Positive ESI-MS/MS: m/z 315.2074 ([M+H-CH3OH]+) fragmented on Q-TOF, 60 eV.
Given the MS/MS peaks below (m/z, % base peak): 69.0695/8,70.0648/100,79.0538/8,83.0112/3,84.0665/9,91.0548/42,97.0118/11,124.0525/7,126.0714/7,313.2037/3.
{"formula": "C20H30N2O3", "fragments": "124.0525 C7H8O2+; 91.0548 C7H7+; 84.0665 C4H8N2+; 79.0538 C6H7+; 70.0648 C4H8N+; 69.0695 C5H9+", "smiles": "COC(CNC(=O)C1CCCN1C(=O)Cc1ccccc1)C(C)(C)C"}
